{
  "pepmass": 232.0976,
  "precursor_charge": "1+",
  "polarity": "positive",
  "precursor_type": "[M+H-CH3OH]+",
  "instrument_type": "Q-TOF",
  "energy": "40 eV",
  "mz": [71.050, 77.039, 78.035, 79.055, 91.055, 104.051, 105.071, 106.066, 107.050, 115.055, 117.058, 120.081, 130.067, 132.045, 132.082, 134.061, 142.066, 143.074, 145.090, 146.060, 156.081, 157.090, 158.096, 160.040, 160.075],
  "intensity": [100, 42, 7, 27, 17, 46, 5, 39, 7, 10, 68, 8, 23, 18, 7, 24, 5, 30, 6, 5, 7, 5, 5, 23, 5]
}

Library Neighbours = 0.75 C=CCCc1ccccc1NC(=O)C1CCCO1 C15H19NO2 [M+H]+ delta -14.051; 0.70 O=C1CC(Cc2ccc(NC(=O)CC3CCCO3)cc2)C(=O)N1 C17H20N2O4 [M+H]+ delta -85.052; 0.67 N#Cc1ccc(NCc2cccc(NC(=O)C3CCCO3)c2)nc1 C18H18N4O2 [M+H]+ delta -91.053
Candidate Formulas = C15H13N5 (-2.1 ppm), C14H17NO4 (+3.0 ppm), C9H18ClN5O2 (+6.2 ppm); 16 CHNOPSFCl formulas within 10 ppm
Formula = C14H17NO4
Fragments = 117.058 C8H7N+; 104.051 C7H6N+; 71.050 C4H7O+
Smiles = COC(=O)c1ccc(C)c(NC(=O)C2CCCO2)c1
